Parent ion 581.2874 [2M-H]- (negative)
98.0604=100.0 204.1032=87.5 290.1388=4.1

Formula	C16H21NO4
Smiles	CC1CC1C(=O)NCc1ccc(OCCCC(=O)O)cc1
Instrument	Bruker timsTOF Pro 2
Collision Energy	40 eV
Ccs	254.7
